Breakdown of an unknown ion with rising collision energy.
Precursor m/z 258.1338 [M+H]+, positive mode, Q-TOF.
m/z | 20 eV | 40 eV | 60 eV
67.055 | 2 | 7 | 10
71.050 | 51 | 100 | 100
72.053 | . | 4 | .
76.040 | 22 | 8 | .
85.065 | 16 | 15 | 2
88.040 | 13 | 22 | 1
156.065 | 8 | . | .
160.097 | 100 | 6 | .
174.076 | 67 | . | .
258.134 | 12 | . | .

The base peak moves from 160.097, C7H14NO3+, at the lowest energy to 71.050, C4H7O+, at the highest.
{"fragments": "174.076 C7H12NO4+; 160.097 C7H14NO3+; 88.040 C3H6NO2+; 85.065 C5H9O+; 76.040 C2H6NO2+; 71.050 C4H7O+", "formula": "C12H19NO5", "smiles": "O=C(O)CN(C(=O)C1CCCO1)C1CCOCC1"}
